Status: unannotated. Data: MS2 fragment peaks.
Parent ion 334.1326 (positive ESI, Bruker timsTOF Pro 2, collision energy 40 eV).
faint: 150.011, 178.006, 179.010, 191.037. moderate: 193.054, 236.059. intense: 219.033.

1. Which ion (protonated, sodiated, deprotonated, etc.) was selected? [M+H]+
2. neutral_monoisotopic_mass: 333.1244
3. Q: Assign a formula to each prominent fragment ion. 236.059 C11H11ClN3O+; 219.033 C11H8ClN2O+; 193.054 C10H10ClN2+
4. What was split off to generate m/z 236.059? C6H10O
5. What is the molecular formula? C17H20ClN3O2
6. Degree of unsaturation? 9
7. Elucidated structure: Cc1nn(-c2ccc(Cl)cc2)cc1C(=O)NC1(C)CCOCC1
